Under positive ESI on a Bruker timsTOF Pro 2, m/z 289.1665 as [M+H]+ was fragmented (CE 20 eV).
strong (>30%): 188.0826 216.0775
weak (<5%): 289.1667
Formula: C15H20N4O2. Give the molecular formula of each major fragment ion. 216.0775 C11H10N3O2+; 188.0826 C10H10N3O+. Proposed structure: CCN(CC)C(=O)CN(C)c1cc(=O)n2ccccc2n1.
